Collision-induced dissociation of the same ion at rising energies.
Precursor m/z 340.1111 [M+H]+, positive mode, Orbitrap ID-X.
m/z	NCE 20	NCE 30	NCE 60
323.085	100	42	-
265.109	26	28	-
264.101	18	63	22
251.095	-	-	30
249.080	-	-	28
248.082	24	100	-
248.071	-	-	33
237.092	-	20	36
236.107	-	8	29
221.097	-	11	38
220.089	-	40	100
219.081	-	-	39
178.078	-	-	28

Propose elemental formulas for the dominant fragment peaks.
323.085 C18H15N2O2S+, 265.109 C17H15NO2+, 264.101 C17H14NO2+, 251.095 C16H13NO2+, 248.071 C16H10NO2+, 237.092 C16H13O2+, 236.107 C16H14NO+, 221.097 C16H13O+
Which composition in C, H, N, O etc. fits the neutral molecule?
C18H17N3O2S
Compound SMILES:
COc1cc2c(-c3ccccc3)c(C)oc2cc1C=NNC(N)=S
